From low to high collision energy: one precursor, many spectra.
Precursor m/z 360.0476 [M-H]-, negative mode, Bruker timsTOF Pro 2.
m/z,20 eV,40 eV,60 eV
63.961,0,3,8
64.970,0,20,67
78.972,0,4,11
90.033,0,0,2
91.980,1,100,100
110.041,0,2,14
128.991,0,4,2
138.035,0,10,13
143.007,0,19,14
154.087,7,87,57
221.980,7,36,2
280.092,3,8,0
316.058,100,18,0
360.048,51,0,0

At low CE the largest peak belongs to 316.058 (C14H16ClFNO2S-); by high CE, 91.980 (CH2NO2S-) is largest.
MolecularFormula: C15H17ClFNO4S. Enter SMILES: c1(Cl)ccc(F)cc1CS(=O)(=O)N1CC(C(=O)O)C(C2CC2)C1. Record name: rac-(3R,4R)-1-[(2-chloro-5-fluorophenyl)methanesulfonyl]-4-cyclopropylpyrrolidine-3-carboxylic acid.
